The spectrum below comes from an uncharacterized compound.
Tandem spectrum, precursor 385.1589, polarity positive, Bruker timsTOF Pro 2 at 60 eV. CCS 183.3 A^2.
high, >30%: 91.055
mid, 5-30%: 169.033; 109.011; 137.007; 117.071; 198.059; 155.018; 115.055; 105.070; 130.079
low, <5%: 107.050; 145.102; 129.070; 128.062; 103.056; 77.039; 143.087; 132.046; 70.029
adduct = [M+H]+
formula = C21H24N2O3S
smiles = O=C(NC(Cc1ccccc1)C1CC1)N1CCS(=O)(=O)c2ccccc2C1
name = N-(1-cyclopropyl-2-phenylethyl)-1,1-dioxo-2,3,4,5-tetrahydro-1lambda6,4-benzothiazepine-4-carboxamide
